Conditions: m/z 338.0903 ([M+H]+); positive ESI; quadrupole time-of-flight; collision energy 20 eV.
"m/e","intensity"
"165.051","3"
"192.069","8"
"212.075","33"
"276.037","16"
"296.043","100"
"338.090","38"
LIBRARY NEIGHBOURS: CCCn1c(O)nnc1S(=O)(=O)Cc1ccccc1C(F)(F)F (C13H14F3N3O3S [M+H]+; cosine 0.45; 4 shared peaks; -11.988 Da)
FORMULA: C11H14F3N5O2S
FRAGMENTS: 296.043 C8H9F3N5O2S+, 276.037 C8H8F2N5O2S+
NEUTRAL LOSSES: C3H6 (propene) to 296.043
SMILES: CC(C)n1cc(S(=O)(=O)Nc2cn(C)nc2C(F)(F)F)cn1
NAME: N-[1-methyl-3-(trifluoromethyl)-1H-pyrazol-4-yl]-1-(propan-2-yl)-1H-pyrazole-4-sulfonamide
